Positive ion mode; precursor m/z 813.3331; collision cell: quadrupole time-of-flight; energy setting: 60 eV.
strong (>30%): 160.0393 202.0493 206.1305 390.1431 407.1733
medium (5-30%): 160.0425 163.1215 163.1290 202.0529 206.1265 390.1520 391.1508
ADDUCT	[2M+H]+
NEUTRAL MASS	406.1641
FORMULA	C22H22N4O4
SMILES	NC(=O)c1ccc(N2CCCC2)c(NC(=O)CCN2C(=O)c3ccccc3C2=O)c1
NAME	3-[3-(1,3-dioxo-2,3-dihydro-1H-isoindol-2-yl)propanamido]-4-(pyrrolidin-1-yl)benzamide
